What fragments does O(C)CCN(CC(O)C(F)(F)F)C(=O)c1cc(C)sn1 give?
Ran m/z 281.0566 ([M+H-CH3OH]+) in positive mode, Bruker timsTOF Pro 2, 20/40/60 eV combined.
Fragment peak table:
70.9958: 2.2
98.0068: 24.2
125.0176: 28.3
126.0009: 11.7 [C5H4NOS+]
183.0462: 2.2
237.0317: 33.5 [C8H8F3N2OS+]
281.0571: 100.0 [C10H12F3N2O2S+]
Collision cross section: 150.8
